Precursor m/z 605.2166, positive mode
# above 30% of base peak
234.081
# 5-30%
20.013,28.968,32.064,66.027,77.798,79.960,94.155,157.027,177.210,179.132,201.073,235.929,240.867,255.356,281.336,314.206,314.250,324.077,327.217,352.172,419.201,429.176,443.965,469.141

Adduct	[2M+H]+
Neutral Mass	302.1049
Formula	C11H18N4O4S
Groups	carboxylic acid, sulfonamide, piperidine
Name	4-{[3-(1H-1,2,3-triazol-1-yl)piperidin-1-yl]sulfonyl}butanoic acid
Smiles	C(CCS(=O)(=O)N1CCCC(n2ccnn2)C1)C(=O)O
Instrument	Bruker timsTOF Pro 2
Collision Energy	60 eV
Ccs	223.6
